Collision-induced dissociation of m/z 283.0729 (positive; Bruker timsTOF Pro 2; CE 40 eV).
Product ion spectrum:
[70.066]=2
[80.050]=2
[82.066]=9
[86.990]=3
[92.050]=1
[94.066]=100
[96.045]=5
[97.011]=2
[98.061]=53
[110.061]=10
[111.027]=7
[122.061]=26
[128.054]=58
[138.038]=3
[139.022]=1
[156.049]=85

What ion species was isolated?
[M+H]+
Proposed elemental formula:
C10H13F3N2O2S
What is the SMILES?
CC12CCC(=O)N1C(C(=O)NCC(F)(F)F)CS2
